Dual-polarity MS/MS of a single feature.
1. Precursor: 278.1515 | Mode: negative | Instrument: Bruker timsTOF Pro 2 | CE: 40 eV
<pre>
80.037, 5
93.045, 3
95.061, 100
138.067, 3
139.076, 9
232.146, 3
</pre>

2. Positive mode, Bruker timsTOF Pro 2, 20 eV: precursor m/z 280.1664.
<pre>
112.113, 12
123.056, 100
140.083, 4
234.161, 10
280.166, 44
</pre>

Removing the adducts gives 279.1588 from 278.1515 as [M-H]-, 279.1591 from 280.1664 as [M+H]+.
Based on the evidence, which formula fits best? C14H21N3O3. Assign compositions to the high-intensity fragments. from the [M-H]- precursor, 232.146 C13H18N3O-; 139.076 C8H11O2-; 95.061 C5H7N2-. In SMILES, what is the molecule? C(=O)(O)C1(NC(=O)c2cnn(C)c2C)CCCCCC1.
